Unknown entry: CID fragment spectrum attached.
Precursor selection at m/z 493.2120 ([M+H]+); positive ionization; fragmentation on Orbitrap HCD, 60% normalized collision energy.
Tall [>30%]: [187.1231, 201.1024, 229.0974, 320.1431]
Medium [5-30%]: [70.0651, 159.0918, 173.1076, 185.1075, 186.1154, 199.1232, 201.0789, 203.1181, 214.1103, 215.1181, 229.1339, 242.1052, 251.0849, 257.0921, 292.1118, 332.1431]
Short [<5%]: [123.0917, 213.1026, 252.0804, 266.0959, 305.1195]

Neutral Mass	492.2043
Fragments	320.1431 C16H22N3O2S+, 229.0974 C13H13N2O2+, 187.1231 C12H15N2+
Formula	C23H32N4O6S
Smiles	O=C(CN1C(=O)C2CCCCN2c2ccc(S(=O)(=O)N3CCCC3)cc21)NCC1COCCO1
